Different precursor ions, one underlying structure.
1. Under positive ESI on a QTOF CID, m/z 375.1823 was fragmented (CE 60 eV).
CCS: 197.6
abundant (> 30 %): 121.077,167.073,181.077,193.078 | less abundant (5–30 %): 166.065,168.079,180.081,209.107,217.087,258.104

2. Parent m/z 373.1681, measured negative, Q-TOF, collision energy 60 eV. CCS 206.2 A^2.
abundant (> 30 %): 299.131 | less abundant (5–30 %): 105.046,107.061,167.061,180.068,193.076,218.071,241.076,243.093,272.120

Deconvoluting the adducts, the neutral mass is 374.1750 from 375.1823 as [M+H]+, 374.1754 from 373.1681 as [M-H]-.
Formula: C22H22N4O2
Fragments: from the [M-H]- precursor, 299.131 C19H15N4-; 243.093 C17H11N2-; 241.076 C17H9N2-; 167.061 C11H7N2-; 107.061 C6H7N2-
Smiles: CCN1CC(=Cc2cc3n(n2)CCC3)c2nc3ccccc3c(C(=O)O)c2C1
